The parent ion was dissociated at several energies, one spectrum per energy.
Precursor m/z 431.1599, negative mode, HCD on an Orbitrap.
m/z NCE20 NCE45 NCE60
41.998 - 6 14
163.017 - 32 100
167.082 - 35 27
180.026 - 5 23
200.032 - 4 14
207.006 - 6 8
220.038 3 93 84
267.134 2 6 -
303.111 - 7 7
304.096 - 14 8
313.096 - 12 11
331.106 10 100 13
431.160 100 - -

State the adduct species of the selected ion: [M-H]-. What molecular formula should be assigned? C20H24F4N2O4. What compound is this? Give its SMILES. CC(C)(C)OC(=O)N1CCC(C(=O)NCC(=O)c2ccc(F)c(C(F)(F)F)c2)CC1.
